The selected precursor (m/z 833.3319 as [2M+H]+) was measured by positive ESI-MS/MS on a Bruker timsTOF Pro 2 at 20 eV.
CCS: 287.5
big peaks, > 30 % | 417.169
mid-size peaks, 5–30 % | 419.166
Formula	C21H25ClN4O3
Precursor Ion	C42H51Cl2N8O6+
Fragments	417.169 C21H26ClN4O3+
